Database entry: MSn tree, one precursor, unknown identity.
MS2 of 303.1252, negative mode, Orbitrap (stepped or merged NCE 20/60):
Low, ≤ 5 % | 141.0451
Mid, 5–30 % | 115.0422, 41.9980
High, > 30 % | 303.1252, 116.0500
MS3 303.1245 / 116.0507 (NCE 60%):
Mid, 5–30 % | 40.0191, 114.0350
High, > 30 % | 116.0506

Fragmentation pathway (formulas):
C18H15N4O-, minus C10H9N3O gives C8H6N-
1. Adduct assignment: [M-H]-
2. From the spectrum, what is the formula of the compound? C18H16N4O
3. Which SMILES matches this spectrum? Cn1cnc2cc(CNC(=O)c3ccc4cc[nH]c4c3)ccc21
4. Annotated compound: N-[(1-METHYL-1H-1,3-BENZODIAZOL-5-YL)METHYL]-1H-INDOLE-6-CARBOXAMIDE
